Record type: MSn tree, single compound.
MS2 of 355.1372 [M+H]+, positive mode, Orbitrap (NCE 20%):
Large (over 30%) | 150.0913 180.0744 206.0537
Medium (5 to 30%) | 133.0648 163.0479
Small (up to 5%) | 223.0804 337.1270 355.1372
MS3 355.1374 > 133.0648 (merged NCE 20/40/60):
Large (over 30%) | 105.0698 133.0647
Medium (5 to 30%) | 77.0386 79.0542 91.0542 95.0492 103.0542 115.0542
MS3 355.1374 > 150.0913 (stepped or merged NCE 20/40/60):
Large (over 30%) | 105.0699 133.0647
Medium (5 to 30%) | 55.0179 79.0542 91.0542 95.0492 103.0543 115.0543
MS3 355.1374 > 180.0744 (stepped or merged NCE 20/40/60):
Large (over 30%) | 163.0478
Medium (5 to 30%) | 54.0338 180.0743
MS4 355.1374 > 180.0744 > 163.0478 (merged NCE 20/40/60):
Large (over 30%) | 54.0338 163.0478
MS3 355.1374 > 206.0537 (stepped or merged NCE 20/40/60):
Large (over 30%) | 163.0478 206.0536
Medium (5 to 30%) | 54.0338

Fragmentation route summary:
C16H18F3N4O2+ -(C7H9F3N4O)-> C9H9O+
C16H18F3N4O2+ -(C7H6F3N3O)-> C9H12NO+
C16H18F3N4O2+ -(C10H9NO2)-> C6H9F3N3+ -(H3N)-> C6H6F3N2+
C16H18F3N4O2+ -(C9H11NO)-> C7H7F3N3O+
{"formula": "C16H17F3N4O2", "smiles": "O=C(NCc1nccn1CC(F)(F)F)NC1c2ccccc2CC1O"}
